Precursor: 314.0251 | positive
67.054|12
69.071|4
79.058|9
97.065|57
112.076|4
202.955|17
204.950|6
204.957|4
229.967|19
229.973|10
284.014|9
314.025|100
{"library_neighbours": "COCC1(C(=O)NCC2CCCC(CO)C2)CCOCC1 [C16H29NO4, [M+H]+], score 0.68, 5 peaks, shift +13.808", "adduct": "[M+H-H2O]+", "neutral_mass": "331.0281", "formula": "C13H14ClNO5S", "fragments": "229.967 C8H5ClNO3S+, 202.955 C7H4ClO3S+, 97.065 C6H9O+", "rdbe": "7", "smiles": "O=C(O)c1ccc(Cl)cc1S(=O)(=O)N1CC2COCC2C1", "instrument": "Bruker timsTOF Pro 2", "collision_energy": "20 eV", "ccs": "158.7"}
